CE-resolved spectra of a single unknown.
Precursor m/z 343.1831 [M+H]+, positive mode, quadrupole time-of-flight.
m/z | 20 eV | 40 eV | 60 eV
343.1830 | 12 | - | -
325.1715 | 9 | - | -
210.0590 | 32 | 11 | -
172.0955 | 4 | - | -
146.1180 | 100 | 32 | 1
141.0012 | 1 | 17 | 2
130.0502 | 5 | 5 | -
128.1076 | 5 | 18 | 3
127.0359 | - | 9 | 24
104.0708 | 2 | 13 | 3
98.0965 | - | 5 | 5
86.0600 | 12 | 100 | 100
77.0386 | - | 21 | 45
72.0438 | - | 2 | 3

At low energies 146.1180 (C7H16NO2+) dominates the spectrum; 86.0600 (C4H8NO+) does so at high energies.
Question: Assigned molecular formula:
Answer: C17H24F2N2O3
Question: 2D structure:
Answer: CC(O)CC1COCCN1C(=O)NCC(C)c1ccc(F)cc1F
Question: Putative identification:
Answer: N-[2-(2,4-difluorophenyl)propyl]-3-(2-hydroxypropyl)morpholine-4-carboxamide
